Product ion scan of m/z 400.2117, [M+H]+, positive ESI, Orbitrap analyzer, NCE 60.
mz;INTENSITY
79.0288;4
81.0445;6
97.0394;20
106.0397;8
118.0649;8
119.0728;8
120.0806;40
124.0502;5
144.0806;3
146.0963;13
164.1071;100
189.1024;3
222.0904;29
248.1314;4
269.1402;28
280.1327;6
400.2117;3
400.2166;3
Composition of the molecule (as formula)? C24H25N5O. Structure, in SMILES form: Cc1cc(C)cc(Nc2c(-c3ccc(N4CCOCC4)cc3)nc3cnccn23)c1. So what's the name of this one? N-(3,5-DIMETHYLPHENYL)-2-[4-(MORPHOLIN-4-YL)PHENYL]IMIDAZO[1,2-A]PYRAZIN-3-AMINE.
